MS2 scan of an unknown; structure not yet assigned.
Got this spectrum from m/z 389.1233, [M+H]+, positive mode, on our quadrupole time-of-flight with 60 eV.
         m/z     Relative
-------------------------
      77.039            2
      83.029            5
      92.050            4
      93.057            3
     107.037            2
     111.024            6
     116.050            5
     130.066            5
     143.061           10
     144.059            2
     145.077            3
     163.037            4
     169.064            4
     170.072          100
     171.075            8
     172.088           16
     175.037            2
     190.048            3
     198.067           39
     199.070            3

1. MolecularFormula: C19H15F3N4O2
2. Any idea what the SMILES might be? O=C(Nc1cccc(OCC(F)(F)F)c1)c1ccc(Nc2ncccn2)cc1
